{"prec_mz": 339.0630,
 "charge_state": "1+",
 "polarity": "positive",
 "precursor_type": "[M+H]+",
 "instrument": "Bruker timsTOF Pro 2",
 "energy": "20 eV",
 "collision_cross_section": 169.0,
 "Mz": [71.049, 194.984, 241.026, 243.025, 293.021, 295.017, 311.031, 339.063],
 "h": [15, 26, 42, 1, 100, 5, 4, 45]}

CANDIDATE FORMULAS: C12H13F3N2O4S (+2.7 ppm), C13H12FN4O4P (-6.8 ppm), C8H20Cl2N4O4S (-7.4 ppm), C16H16Cl2N2O2 (-9.3 ppm); 129 CHNOPSFCl formulas within 10 ppm
FORMULA: C12H13F3N2O4S
PRECURSOR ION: C12H14F3N2O4S+
FRAGMENTS: 293.021 C10H8F3N2O3S+, 241.026 C7H8F3N2O2S+, 194.984 C5H2F3N2OS+
NEUTRAL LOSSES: C2H6O (ethanol) to 293.021
SMILES: CCOC(=O)c1nc(NC(=O)C2CCCO2)sc1C(F)(F)F
NAME: ethyl 2-(oxolane-2-amido)-5-(trifluoromethyl)-1,3-thiazole-4-carboxylate
